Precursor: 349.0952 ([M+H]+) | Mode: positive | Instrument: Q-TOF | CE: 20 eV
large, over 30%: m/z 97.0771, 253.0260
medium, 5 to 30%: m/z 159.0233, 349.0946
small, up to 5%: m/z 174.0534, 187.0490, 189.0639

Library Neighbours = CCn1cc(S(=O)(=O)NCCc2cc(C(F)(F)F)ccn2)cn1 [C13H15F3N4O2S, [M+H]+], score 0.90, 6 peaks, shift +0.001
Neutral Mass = 348.0868
Formula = C13H15F3N4O2S
Fragments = 253.0260 C8H8F3N2O2S+; 97.0771 C5H9N2+
Rdbe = 7
Smiles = c1(C(F)(F)F)ccc(CCNS(=O)(=O)c2cnn(C)c2C)nc1
